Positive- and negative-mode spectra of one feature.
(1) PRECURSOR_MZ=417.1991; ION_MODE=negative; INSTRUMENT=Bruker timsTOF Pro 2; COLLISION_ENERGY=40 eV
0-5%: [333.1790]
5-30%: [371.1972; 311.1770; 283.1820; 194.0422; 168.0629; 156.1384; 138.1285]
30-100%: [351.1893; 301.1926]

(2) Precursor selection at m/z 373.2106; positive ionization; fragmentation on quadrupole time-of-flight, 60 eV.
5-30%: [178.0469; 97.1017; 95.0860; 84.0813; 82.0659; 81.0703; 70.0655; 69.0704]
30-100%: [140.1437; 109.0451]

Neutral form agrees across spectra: 372.2009 from 417.1991 as [M+HCOO]-; 372.2033 from 373.2106 as [M+H]+.
{"formula": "C19H27F3N2O2", "fragments": "from the [M+HCOO]- precursor, 371.1972 C19H26F3N2O2-, 351.1893 C19H25F2N2O2-, 301.1926 C18H25N2O2-, 283.1820 C18H23N2O-, 168.0629 C9H8F2N-", "smiles": "CC(C)(C)C1CCN(C(=O)NC(Cc2ccccc2)C(F)(F)F)CC1O", "name": "4-tert-butyl-3-hydroxy-N-(1,1,1-trifluoro-3-phenylpropan-2-yl)piperidine-1-carboxamide"}
